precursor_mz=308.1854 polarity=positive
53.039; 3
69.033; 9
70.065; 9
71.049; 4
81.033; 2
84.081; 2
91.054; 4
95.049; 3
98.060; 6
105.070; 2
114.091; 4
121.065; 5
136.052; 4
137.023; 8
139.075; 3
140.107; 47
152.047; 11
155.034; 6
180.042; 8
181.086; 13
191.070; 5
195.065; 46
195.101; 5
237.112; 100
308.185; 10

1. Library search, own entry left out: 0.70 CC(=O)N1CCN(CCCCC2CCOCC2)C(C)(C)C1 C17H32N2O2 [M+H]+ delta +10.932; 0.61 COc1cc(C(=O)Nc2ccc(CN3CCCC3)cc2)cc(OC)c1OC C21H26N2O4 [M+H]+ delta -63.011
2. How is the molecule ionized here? [M+H]+
3. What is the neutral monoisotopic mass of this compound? 307.1784
4. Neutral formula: C17H25NO4
5. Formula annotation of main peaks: 237.112 C13H17O4+; 195.065 C10H11O4+; 181.086 C10H13O3+; 180.042 C9H8O4+; 152.047 C8H8O3+; 140.107 C8H14NO+; 70.065 C4H8N+; 69.033 C4H5O+
6. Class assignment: Organic oxygen compounds > Organooxygen compounds > Carbonyl compounds
7. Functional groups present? ketone, methoxy, tertiary amine, benzene ring, pyrrolidine
8. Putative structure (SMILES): C(CCC(=O)c1c(OC)cc(OC)cc1OC)N1CCCC1
9. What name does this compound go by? Buflomedil
10. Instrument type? Orbitrap ID-X, MSn scans merged into one pseudo-MS2
11. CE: NCE 20/30/40/60 merged
